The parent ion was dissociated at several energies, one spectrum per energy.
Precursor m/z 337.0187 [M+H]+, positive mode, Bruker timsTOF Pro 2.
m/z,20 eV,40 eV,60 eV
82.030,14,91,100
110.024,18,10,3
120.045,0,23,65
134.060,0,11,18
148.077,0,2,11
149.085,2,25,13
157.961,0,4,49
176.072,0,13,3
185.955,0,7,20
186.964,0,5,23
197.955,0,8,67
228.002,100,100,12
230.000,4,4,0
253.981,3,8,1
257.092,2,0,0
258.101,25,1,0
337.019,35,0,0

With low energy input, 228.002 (C9H11BrNO+) is the prominent product ion; with high energy input, 82.030 (C4H4NO+) is.
Which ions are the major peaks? 258.101 C14H14N2O3+, 228.002 C9H11BrNO+, 197.955 C7H5BrNO+, 186.964 C6H6BrNO+, 185.955 C6H5BrNO+, 176.072 C10H10NO2+, 157.961 C5H5BrN+, 149.085 C9H11NO+
Determine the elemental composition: C14H13BrN2O3
Tentative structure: CC1CN(C(=O)Cc2ccon2)c2cc(Br)ccc2O1
